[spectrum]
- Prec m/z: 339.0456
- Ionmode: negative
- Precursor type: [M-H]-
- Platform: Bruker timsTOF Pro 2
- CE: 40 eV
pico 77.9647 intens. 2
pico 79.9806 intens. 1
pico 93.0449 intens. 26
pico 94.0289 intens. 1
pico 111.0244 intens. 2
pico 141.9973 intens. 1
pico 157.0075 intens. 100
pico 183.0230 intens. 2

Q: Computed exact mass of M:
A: 340.0529
Q: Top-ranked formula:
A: C14H13FN2O5S
Q: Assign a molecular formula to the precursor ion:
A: C14H12FN2O5S-
Q: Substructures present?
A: carboxylic acid, sulfonamide, benzene ring, pyridine, aryl fluoride
Q: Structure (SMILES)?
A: O=C(O)C(CNS(=O)(=O)c1cccnc1)Oc1ccc(F)cc1
Q: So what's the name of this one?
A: 2-(4-fluorophenoxy)-3-(pyridine-3-sulfonamido)propanoic acid
